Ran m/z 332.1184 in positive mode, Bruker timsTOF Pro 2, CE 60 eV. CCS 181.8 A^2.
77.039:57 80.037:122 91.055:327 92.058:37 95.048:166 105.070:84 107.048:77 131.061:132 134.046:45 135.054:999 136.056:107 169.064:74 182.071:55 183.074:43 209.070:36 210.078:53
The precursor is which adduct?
[M+H]+
How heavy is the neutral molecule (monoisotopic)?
331.1103
Based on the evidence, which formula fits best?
C15H17N5O2S
Which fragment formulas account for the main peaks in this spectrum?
134.046 C5H4N5+, 91.055 C7H7+, 77.039 C6H5+
Rings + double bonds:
10
Annotated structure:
CC(C)Cc1ccc(S(=O)(=O)Nc2nc3ncccn3n2)cc1
